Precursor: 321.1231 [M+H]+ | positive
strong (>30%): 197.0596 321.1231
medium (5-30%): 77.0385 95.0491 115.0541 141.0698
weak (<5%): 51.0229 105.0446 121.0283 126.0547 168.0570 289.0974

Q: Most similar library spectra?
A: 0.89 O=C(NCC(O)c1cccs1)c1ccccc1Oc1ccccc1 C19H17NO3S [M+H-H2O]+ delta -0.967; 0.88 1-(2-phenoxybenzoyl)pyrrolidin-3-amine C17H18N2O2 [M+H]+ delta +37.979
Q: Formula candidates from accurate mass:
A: C19H16N2O3 (-0.8 ppm), C11H18ClFN6O2 (-1.7 ppm), C14H25ClN2S2 (+3.3 ppm); 28 CHNOPSFCl formulas within 5 ppm
Q: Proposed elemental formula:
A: C19H16N2O3
Q: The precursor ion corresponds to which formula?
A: C19H17N2O3+
Q: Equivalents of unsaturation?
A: 13
Q: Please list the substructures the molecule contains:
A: amide, methoxy, benzene ring, pyridine
Q: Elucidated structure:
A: COc1ccc(NC(=O)c2ccccc2Oc2ccccc2)cn1
Q: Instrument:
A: Orbitrap ID-X, MSn scans merged into one pseudo-MS2
Q: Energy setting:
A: stepped or merged NCE 20/40/45/60
